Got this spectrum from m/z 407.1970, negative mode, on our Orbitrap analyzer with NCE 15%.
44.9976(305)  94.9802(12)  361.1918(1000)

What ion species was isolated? [M+HCOO]-
Formula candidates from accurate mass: C15H30N4O4S (+0.1 ppm), C15H27F5N2O2 (-1.3 ppm), C23H26N2O2 (-1.7 ppm); 21 CHNOPSFCl formulas within 5 ppm
From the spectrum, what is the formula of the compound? C23H26N2O2
Top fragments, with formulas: 361.1918 C23H25N2O2-
Annotation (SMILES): O=C(Nc1ccc2c(c1)CCC(=O)N2Cc1ccccc1)C1CCCCC1
